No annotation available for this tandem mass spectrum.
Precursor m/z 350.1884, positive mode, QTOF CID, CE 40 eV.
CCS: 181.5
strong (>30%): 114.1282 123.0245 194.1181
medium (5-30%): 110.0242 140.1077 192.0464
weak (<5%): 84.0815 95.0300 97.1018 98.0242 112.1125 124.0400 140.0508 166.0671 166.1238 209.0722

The [M+H]+ assignment implies a neutral mass of 350.1884 - 1.0073 = 349.1811 Da.
Accurate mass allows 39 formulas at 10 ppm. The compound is C18H24FN3O3 (+2.7 ppm, 8 rings plus double bonds).
Fragment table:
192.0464 C10H7FNO2+, loss of C8H18N2O
140.1077 C8H14NO+, loss of C10H11FN2O2
140.0508 C7H7FNO+, loss of C11H18N2O2
123.0245 C7H4FO+, loss of C11H21N3O2
114.1282 C7H16N+, loss of C11H9FN2O3
112.1125 C7H14N+, loss of C11H11FN2O3
110.0242 C5H4NO2+, loss of C13H21FN2O
97.1018 C7H13+, loss of C11H12FN3O3
95.0300 C6H4F+, loss of C12H21N3O3
Fragment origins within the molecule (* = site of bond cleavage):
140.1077 *C(=O)N1CCCC(C)CC1
140.0508 *NC(=O)c1ccccc1F
123.0245 *C(=O)c1ccccc1F
114.1282 *N1CCCC(C)CC1
The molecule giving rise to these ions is CC1CCCN(C(=O)C(CC(N)=O)NC(=O)c2ccccc2F)CC1 (C18H24FN3O3).
